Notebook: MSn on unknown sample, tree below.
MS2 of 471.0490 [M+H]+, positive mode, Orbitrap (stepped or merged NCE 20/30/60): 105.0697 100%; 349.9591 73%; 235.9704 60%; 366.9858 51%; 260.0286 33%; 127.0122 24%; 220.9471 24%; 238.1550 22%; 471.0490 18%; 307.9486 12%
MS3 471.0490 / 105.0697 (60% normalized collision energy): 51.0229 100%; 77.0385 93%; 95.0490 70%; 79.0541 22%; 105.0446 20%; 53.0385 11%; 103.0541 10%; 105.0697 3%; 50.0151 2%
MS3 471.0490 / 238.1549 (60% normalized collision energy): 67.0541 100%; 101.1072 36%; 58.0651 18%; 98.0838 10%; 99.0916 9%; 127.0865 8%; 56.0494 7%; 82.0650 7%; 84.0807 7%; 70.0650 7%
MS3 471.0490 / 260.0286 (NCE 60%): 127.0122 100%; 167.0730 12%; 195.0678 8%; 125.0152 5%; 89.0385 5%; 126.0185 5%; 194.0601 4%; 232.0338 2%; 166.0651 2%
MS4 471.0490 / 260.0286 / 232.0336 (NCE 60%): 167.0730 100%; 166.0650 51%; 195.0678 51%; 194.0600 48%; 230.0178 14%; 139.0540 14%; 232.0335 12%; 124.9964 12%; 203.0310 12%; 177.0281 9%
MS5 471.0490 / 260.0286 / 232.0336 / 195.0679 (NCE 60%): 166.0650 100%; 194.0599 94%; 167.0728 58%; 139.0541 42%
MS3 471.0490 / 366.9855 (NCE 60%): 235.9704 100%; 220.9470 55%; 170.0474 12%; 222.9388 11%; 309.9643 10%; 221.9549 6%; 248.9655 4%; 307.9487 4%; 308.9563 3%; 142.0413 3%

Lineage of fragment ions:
C21H20BrN4O2S+, minus C13H11BrN4O2S gives C8H9+
C21H20BrN4O2S+, minus C8H8 gives C13H12BrN4O2S+
Which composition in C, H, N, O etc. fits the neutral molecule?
C21H19BrN4O2S
Which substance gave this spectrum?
2-{[5-(5-bromo-1-benzofuran-2-yl)-4-methyl-4H-1,2,4-triazol-3-yl]sulfanyl}-N-(1-phenylethyl)acetamide
Structure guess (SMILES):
CC(NC(=O)CSc1nnc(-c2cc3cc(Br)ccc3o2)n1C)c1ccccc1
